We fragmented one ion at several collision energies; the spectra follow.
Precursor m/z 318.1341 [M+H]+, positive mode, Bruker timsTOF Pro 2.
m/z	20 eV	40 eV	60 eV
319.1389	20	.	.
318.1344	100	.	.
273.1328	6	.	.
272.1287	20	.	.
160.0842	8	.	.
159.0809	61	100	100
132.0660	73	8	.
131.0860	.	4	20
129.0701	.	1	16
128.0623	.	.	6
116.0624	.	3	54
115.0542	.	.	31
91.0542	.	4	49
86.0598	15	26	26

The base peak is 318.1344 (C17H20NO5+) when the collision energy is low and 159.0809 (C11H11O+) when it is high.
Question: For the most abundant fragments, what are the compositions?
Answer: 272.1287 C16H18NO3+, 159.0809 C11H11O+, 132.0660 C5H10NO3+, 131.0860 C10H11+, 129.0701 C10H9+, 116.0624 C9H8+, 115.0542 C9H7+, 86.0598 C4H8NO+
Question: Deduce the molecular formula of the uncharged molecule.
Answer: C17H19NO5
Question: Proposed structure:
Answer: Cc1cc2occ(CC(=O)N3CCOC(C(=O)O)C3)c2cc1C
